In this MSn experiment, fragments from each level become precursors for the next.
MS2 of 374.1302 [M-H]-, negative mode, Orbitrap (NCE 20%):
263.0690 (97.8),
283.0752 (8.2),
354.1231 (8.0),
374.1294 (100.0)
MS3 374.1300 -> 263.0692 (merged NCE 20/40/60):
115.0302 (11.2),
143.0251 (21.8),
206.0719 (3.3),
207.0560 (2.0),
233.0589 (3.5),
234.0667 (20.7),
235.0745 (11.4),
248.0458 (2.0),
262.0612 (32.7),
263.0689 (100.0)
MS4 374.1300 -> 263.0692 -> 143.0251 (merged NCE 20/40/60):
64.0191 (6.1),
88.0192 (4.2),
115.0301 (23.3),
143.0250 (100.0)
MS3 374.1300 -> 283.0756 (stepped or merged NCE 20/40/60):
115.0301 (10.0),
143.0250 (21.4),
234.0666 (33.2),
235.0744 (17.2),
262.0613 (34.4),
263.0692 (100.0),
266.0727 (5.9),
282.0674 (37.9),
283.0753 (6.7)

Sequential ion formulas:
C22H17FN3O2- -(C7H8F)-> C15H9N3O2- -(C7H6NO)-> C8H3N2O-
FORMULA	C22H18FN3O2
SMILES	Cc1cc(F)c(Nc2ncnc3cc(OCc4ccccc4)ccc23)cc1O
